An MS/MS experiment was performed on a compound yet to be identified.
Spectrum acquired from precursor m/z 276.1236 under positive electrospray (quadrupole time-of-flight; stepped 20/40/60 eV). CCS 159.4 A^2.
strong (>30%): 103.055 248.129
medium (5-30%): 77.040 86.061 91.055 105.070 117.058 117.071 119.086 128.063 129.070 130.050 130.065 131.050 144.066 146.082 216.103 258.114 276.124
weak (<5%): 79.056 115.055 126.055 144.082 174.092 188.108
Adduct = [M+H]+
Formula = C15H17NO4
Smiles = O=C(O)CC1COCCN1C(=O)C1Cc2ccccc21
Name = 2-(4-{bicyclo[4.2.0]octa-1,3,5-triene-7-carbonyl}morpholin-3-yl)acetic acid
